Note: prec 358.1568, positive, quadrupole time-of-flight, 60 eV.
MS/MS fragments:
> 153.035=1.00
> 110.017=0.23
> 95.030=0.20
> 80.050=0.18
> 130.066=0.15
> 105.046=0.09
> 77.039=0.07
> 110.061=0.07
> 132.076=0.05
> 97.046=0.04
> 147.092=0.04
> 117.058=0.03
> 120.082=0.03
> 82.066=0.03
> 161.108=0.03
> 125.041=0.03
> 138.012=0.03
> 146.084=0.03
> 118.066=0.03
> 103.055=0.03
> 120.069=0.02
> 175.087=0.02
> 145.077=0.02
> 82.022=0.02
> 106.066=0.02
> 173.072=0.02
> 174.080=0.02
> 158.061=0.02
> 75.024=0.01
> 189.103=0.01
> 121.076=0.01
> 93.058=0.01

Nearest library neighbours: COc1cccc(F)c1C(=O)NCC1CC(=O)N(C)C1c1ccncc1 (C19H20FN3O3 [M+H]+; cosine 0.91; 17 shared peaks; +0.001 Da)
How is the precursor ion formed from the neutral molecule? [M+H]+
Monoisotopic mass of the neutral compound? 357.1489
Possible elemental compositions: C19H20FN3O3 (+1.8 ppm), C10H25FN7O2PS (-4.7 ppm), C19H23ClF3N (+6.8 ppm), C14H18F3N7O (-8.3 ppm), C15H16FN9O (+9.3 ppm); 69 CHNOPSFCl formulas within 10 ppm
Which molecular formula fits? C19H20FN3O3
Canonical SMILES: COc1ccc(C(=O)NCC2CC(=O)N(C)C2c2ccncc2)c(F)c1
